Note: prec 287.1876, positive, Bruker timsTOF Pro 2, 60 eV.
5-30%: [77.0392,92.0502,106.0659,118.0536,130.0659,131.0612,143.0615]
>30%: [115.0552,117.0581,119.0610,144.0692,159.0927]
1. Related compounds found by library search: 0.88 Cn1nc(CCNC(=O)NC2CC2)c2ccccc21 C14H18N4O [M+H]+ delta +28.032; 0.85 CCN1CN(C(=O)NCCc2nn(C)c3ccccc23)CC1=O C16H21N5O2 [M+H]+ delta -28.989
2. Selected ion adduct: [M+H]+
3. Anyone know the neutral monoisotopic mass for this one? 286.1794
4. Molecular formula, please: C16H22N4O
5. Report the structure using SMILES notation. Cn1nc(CCNC(=O)NC2CCCC2)c2ccccc21
